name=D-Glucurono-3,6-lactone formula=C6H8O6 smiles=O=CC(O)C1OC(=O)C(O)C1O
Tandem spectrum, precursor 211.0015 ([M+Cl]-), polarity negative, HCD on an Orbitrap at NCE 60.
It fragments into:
over 30% | 44.998,55.019,57.034,59.013,85.029
